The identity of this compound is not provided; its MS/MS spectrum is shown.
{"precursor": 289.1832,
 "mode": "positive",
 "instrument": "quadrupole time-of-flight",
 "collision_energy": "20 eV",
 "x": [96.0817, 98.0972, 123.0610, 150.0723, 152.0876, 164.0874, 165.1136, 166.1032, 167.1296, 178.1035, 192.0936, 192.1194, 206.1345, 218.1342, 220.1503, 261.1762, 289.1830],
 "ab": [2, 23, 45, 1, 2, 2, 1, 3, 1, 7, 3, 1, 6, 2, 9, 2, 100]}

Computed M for [M+H]+: 289.1832 - 1.0073 = 288.1759
Only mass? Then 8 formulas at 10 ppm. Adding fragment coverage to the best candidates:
C13H22F2N4O -0.8 ppm, 58%
C16H21FN4 +3.1 ppm, 77%
C13H25FN4S -8.6 ppm, 47%
C16H21FN4 was retained as the molecular formula: +3.1 ppm, RDBE 8, best fragment agreement.
Interpreting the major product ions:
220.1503 C14H19FN+, loss of C2H3N3
206.1345 C13H17FN+, loss of C3H5N3
178.1035 C11H13FN+, loss of C5H9N3
123.0610 C8H8F+, loss of C8H14N4
98.0972 C6H12N+, loss of C10H10FN3
Rough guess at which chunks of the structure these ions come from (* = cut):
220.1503 *CC1CCCN(Cc2cc(F)ccc2C)C1
206.1345 *C1CCCN(Cc2cc(F)ccc2C)C1
123.0610 *Cc1cc(F)ccc1C
All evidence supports C16H21FN4 with the connectivity Cc1ccc(F)cc1CN1CCCC(Cn2ccnn2)C1.
